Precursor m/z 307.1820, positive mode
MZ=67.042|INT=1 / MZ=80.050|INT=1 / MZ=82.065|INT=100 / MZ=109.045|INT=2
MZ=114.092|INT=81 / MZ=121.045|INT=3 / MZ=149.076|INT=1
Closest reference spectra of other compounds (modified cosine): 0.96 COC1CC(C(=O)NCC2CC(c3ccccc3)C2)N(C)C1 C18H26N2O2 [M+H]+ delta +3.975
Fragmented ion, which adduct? [M+H]+
Give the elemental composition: C17H23FN2O2
Putative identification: (2S,4S)-N-{[1-(4-fluorophenyl)cyclopropyl]methyl}-4-methoxy-1-methylpyrrolidine-2-carboxamide
Can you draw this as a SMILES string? COC1CC(C(=O)NCC2(c3ccc(F)cc3)CC2)N(C)C1
Which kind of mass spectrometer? Bruker timsTOF Pro 2
Energy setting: 40 eV
CCS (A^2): 171.8
